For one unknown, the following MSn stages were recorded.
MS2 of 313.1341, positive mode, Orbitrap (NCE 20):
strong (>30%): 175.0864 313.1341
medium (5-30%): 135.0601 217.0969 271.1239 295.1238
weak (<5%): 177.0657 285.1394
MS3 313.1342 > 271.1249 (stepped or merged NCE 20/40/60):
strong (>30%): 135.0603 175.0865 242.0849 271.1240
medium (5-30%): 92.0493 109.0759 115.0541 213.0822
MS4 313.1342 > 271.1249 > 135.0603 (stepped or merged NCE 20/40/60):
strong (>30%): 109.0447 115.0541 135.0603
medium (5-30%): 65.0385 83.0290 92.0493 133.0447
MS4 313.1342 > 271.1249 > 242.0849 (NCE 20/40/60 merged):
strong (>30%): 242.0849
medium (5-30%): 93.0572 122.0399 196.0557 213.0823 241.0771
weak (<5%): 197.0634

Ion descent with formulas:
C18H18FN2O2+ -(C2H2O)-> C16H16FN2O+ -(C7H8N2O)-> C9H8F+
C18H18FN2O2+ -(C2H2O)-> C16H16FN2O+ -(C2H5)-> C14H11FN2O+
adduct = [M+H]+
formula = C18H17FN2O2
smiles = CC(=O)Nc1cccc(NC(=O)C2(c3ccc(F)cc3)CC2)c1
